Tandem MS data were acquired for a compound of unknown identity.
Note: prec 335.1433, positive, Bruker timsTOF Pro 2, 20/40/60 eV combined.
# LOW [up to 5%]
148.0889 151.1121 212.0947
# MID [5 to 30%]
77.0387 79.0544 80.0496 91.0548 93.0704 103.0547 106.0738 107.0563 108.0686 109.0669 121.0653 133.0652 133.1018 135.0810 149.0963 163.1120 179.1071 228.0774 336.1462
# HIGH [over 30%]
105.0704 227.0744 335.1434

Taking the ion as [M+H]+, the neutral mass is 335.1433 - 1.0073 = 334.1360 Da.
formula_candidates=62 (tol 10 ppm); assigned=C17H22N2O3S; error=+2.7 ppm; rdbe=8
The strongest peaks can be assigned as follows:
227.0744 C11H15O3S+, loss of C6H8N2
133.1018 C10H13+, loss of C7H10N2O3S
121.0653 C8H9O+, loss of C9H14N2O2S
108.0686 C6H8N2+, loss of C11H15O3S
105.0704 C8H9+, loss of C9H14N2O3S
91.0548 C7H7+, loss of C10H16N2O3S; benzyl/tropylium
77.0387 C6H5+, loss of C11H18N2O3S; phenyl
Annotated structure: 2-methoxy-4-methyl-N-(3-methylpyridin-2-yl)-5-(propan-2-yl)benzene-1-sulfonamide (C17H22N2O3S), COc1cc(C)c(C(C)C)cc1S(=O)(=O)Nc1ncccc1C
